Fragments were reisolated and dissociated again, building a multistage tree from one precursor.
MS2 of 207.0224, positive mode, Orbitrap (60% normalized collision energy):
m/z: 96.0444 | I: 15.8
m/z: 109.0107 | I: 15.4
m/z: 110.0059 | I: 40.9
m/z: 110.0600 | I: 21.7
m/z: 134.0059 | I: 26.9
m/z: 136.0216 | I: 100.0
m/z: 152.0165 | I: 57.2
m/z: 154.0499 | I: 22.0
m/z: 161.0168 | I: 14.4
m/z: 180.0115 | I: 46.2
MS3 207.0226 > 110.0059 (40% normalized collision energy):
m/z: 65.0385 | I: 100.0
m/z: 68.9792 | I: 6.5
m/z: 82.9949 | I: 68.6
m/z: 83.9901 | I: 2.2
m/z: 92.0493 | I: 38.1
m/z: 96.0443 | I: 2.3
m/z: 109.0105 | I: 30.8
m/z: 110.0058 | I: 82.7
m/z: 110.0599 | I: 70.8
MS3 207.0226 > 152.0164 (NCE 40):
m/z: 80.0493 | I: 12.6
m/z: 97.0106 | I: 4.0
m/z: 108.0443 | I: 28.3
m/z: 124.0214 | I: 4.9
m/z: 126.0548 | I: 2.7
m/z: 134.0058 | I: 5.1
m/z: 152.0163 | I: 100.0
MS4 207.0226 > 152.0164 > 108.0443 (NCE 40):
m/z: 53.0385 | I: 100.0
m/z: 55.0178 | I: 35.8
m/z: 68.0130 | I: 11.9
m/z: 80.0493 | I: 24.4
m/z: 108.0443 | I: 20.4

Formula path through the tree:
C9H7N2O2S+ -(C2HNO)-> C7H6NOS+ -(CS)-> C6H6NO+
- Which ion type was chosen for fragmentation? [M+H]+
- Which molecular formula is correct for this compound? C9H6N2O2S
- 2D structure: O=C(O)c1ccc(-c2cscn2)nc1
